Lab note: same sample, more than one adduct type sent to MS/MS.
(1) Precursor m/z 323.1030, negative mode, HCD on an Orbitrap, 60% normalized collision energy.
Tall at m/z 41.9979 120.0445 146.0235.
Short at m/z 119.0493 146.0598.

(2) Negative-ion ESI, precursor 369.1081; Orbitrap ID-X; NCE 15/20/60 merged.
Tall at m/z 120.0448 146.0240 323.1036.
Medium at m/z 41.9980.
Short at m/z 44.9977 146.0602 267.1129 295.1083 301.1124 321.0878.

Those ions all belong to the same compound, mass 324.1103 from 323.1030 as [M-H]-, 324.1099 from 369.1081 as [M+HCOO]-.
1. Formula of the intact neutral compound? C18H16N2O4
2. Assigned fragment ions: from the [M+HCOO]- precursor, 323.1036 C18H15N2O4-, 146.0240 C8H4NO2-, 120.0448 C7H6NO-, 41.9980 CNO-
3. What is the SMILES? c12ccccc1C(O)N(CCN1C(=O)c3ccccc3C1O)C2=O
4. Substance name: 2,2'-ethane-1,2-diylbis(3-hydroxy-2,3-dihydro-1H-isoindol-1-one)
